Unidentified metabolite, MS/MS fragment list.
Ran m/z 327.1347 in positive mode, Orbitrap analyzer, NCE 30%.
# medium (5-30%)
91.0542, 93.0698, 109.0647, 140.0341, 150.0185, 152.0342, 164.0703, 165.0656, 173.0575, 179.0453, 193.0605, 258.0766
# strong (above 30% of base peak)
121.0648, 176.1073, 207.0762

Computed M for [M+H]+: 327.1347 - 1.0073 = 326.1274
Exam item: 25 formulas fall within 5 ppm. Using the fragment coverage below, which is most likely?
C15H19FN2O5 -1.2 ppm, 98%
C9H20FN6O4P +2.0 ppm, 77%
C18H18N2O4 +2.4 ppm, 98%
C16H20F2N2OS +3.0 ppm, 86%
C9H23N6O3PS -4.8 ppm, 78%
Candidate C18H18N2O4 preferred (+2.4 ppm, RDBE 11); candidates such as C15H19FN2O5 achieve the same coverage only with more heteroatom kinds.
Product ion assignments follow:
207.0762 C10H11N2O3+, loss of C8H8O
193.0605 C9H9N2O3+, loss of C9H10O
176.1073 C11H14NO+, loss of C7H5NO3
165.0656 C8H9N2O2+, loss of C10H10O2
164.0703 C9H10NO2+, loss of C9H9NO2
152.0342 C7H6NO3+, loss of C11H13NO
121.0648 C8H9O+, loss of C10H10N2O3
93.0698 C7H9+, loss of C11H10N2O4
91.0542 C7H7+, loss of C11H12N2O4; benzyl/tropylium
Interpreted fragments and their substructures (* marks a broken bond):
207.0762 *N(C(=O)c1cncc(C(=O)O)c1)C1CC1
176.1073 *N(Cc1ccccc1OC)C1CC1
164.0703 *C(=O)N(*)Cc1ccccc1OC
152.0342 *C(=O)c1cncc(C(=O)O)c1
Candidate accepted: COc1ccccc1CN(C(=O)c1cncc(C(=O)O)c1)C1CC1, C18H18N2O4.
